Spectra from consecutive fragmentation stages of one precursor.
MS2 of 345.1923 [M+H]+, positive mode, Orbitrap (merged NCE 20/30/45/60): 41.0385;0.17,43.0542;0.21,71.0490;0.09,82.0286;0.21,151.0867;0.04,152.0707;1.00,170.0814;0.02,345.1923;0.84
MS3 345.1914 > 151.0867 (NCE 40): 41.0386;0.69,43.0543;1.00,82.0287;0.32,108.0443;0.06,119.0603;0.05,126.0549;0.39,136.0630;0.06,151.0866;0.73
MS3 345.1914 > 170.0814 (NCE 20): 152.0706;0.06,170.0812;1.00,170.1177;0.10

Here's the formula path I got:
C18H25N4O3+ -(C10H14N2O2)-> C8H11N2O+
{"formula": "C18H24N4O3", "smiles": "COc1ccnc(N2CCN(C(=O)c3c(C)noc3C(C)C)CC2)c1"}
